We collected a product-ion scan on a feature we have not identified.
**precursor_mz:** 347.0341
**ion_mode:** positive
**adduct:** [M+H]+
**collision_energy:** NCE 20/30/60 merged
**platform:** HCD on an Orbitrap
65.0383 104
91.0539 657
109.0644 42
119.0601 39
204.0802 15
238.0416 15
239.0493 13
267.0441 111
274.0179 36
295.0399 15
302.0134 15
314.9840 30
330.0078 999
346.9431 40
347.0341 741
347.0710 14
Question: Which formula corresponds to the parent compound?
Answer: C17H12Cl2N2O2
Question: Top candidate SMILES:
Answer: c1(=Nc2ccc(C)cc2)oc2c(Cl)cc(Cl)cc2cc1C(N)=O
Question: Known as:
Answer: (2Z)-6,8-dichloro-2-[(4-methylphenyl)imino]-2H-chromene-3-carboxamide
